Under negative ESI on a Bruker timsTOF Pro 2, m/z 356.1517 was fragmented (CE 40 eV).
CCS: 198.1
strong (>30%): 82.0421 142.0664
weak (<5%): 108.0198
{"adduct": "[M-H]-", "candidate_formulas": "C21H19N5O (0.0 ppm), C11H28N5O4PS (-2.8 ppm), C17H27NO5S (-5.6 ppm); 54 CHNOPSFCl formulas within 10 ppm", "formula": "C21H19N5O", "fragments": "142.0664 C10H8N-, 82.0421 C3H4N3-", "groups": "urea, benzene ring, pyridine, pyrazole", "name": "1-(naphthalen-1-yl)-3-{1-[2-(pyridin-4-yl)ethyl]-1H-pyrazol-3-yl}urea", "smiles": "O=C(Nc1ccn(CCc2ccncc2)n1)Nc1cccc2ccccc12"}
